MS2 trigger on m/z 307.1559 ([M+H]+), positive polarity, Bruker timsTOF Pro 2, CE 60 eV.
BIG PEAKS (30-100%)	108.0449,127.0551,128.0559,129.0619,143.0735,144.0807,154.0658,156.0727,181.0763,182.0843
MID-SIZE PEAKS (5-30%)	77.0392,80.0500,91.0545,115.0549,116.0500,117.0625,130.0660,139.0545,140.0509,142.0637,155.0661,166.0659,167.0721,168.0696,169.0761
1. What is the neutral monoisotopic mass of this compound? 306.1481
2. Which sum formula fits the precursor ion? C18H19N4O+
3. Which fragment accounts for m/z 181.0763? C12H9N2+
4. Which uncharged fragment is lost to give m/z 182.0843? C6H9N2O
5. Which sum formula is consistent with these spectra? C18H18N4O
6. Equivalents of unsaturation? 12
7. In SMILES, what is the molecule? Cn1cccc1C(=O)N1CCc2c(cnn2-c2ccccc2)C1
